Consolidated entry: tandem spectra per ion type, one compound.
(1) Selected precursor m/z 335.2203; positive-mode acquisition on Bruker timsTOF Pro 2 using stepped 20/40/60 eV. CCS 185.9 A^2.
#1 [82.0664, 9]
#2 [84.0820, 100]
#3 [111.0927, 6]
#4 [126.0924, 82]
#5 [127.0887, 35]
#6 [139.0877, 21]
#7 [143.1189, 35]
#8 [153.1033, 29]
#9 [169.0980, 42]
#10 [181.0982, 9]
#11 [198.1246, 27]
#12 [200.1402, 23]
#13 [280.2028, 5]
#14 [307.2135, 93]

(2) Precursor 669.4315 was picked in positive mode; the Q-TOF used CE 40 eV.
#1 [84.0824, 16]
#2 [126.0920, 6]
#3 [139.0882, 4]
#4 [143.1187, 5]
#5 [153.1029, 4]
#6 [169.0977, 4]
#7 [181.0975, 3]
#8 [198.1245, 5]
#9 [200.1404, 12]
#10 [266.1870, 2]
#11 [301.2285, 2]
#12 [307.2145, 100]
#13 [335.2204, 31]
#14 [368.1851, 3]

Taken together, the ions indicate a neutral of 334.2130 from 335.2203 as [M+H]+; 334.2121 from 669.4315 as [2M+H]+.
1. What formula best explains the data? C16H26N6O2
2. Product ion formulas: from the [2M+H]+ precursor, 169.0977 C8H13N2O2+; 143.1187 C7H15N2O+; 139.0882 C7H11N2O+; 126.0920 C7H12NO+; 84.0824 C5H10N+
3. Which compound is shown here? N-{1-[2-(5-cyclohexyl-1H-1,2,3,4-tetrazol-1-yl)acetyl]piperidin-3-yl}acetamide
4. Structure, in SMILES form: CC(=O)NC1CCCN(C(=O)Cn2nnnc2C2CCCCC2)C1
